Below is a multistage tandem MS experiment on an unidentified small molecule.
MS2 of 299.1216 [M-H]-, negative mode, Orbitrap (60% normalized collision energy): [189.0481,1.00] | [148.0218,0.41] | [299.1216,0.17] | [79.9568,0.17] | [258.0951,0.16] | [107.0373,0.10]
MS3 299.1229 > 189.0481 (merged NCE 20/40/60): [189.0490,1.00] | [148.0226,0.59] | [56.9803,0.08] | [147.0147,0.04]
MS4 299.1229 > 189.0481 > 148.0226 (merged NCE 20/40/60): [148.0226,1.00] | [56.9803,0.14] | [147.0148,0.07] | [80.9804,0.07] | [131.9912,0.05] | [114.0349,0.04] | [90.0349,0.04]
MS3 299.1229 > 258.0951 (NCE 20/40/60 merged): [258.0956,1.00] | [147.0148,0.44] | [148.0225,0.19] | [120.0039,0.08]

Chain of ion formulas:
C17H19N2OS- -(C7H10O)-> C10H9N2S- -(C2H3N)-> C8H6NS-
C17H19N2OS- -(C2H3N)-> C15H16NOS-
FORMULA	C17H20N2OS
SMILES	n1c(-c2cccc(NC(=O)C3CCCCC3)c2)csc1C
